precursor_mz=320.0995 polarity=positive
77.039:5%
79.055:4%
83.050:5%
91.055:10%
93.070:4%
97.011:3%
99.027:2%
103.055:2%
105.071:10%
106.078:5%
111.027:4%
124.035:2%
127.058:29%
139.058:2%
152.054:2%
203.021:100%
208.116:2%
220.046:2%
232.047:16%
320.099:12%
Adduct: [M+H]+
Formula: C13H21NO4S2
Smiles: OCC1(CNS(=O)(=O)c2ccc(C(C)(C)C)s2)COC1
Instrument: Bruker timsTOF Pro 2
Collision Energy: 20/40/60 eV combined
Ccs: 171.3
